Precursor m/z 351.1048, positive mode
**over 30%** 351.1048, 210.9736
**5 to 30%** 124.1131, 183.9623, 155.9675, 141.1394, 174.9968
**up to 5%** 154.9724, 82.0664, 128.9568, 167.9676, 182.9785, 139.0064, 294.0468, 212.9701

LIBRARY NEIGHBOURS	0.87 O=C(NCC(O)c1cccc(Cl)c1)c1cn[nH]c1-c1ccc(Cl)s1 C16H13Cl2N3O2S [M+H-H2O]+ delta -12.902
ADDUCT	[M+H]+
FORMULA	C16H19ClN4OS
FRAGMENTS	210.9736 C8H4ClN2OS+, 141.1394 C8H17N2+, 124.1131 C8H14N+
SMILES	CC1CC(NC(=O)c2c[nH]nc2-c2ccc(Cl)s2)CN1C1CC1
INSTRUMENT	Bruker timsTOF Pro 2
COLLISION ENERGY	20/40/60 eV combined
CCS	183.2
